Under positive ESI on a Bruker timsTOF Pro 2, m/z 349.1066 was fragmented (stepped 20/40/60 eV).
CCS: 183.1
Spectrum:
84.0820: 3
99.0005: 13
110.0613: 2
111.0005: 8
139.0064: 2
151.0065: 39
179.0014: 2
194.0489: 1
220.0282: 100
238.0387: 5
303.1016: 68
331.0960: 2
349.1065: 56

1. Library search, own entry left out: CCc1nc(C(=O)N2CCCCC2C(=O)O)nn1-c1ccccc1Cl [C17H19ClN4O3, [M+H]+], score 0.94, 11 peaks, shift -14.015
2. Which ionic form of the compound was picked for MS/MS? [M+H]+
3. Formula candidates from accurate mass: C8H19Cl2FN8O2 (+0.3 ppm), C16H17ClN4O3 (+1.2 ppm), C13H18ClFN4O4 (-2.1 ppm), C22H12N4O (-5.1 ppm); 106 CHNOPSFCl formulas within 10 ppm
4. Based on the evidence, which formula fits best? C16H17ClN4O3
5. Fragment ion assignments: 303.1016 C15H16ClN4O+; 220.0282 C10H7ClN3O+; 111.0005 C6H4Cl+; 84.0820 C5H10N+
6. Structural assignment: c1cc(Cl)ccc1-n1nc(C(=O)N2CCCCC2C(=O)O)nc1C
7. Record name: (2R)-1-[1-(4-chlorophenyl)-5-methyl-1H-1,2,4-triazole-3-carbonyl]piperidine-2-carboxylic acid
